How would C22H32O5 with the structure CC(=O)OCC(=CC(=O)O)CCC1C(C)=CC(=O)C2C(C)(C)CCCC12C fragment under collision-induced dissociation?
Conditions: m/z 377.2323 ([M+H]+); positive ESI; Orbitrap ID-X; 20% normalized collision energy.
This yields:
317.2117(100) C20H29O3+
377.2325(75) C22H33O5+
317.1744(48) C19H25O4+
299.2005(18) C20H27O2+
123.1165(13) C9H15+
205.1218(13) C13H17O2+
83.0854(13) C6H11+
299.1650(11) C19H23O3+
